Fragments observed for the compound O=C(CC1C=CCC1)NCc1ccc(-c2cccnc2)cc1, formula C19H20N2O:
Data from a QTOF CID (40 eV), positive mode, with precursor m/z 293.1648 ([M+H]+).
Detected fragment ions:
STRONG [> 30 %] | 169.0895 [C12H11N+], 183.0927 [C12H11N2+]
MEDIUM [5–30 %] | 196.0762 [C13H10NO+], 293.1658 [C19H21N2O+]
WEAK [≤ 5 %] | 168.0814 [C12H10N+], 211.0868 [C13H11N2O+], 225.1034 [C14H13N2O+], 226.1084, 227.1179 [C14H15N2O+]
CCS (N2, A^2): 185.1
